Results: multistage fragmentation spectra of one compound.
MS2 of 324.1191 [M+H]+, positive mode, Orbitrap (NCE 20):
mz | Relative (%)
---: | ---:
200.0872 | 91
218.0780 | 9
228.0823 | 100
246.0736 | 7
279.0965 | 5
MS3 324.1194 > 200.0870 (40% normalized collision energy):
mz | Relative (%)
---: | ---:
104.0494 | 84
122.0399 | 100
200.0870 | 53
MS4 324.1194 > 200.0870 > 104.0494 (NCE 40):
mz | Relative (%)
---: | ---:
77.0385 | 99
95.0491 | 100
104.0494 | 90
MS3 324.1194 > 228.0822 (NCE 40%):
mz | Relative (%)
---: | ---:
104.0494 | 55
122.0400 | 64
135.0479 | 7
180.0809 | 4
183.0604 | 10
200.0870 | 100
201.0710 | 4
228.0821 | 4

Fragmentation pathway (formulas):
C20H16F2NO+ -(C7H5FO)-> C13H11FN+ -(C6H5F)-> C7H6N+
C20H16F2NO+ -(C6H5F)-> C14H11FNO+
- What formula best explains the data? C20H15F2NO
- Proposed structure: NC(=O)C(c1ccccc1)(c1ccc(F)cc1)c1ccc(F)cc1
- Proper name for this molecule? Senicapoc
